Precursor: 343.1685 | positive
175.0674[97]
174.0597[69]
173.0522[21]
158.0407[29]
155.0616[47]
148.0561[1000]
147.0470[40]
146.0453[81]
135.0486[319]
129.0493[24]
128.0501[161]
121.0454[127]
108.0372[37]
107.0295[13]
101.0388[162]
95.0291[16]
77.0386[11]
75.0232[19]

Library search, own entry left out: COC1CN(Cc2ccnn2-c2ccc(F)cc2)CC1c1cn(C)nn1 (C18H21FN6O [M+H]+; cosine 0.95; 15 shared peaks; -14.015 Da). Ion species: [M+H]+. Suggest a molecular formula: C17H19FN6O. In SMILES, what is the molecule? COC1CN(Cc2ccnn2-c2ccc(F)cc2)CC1c1c[nH]nn1. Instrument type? Bruker timsTOF Pro 2. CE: 60 eV. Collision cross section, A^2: 175.7.
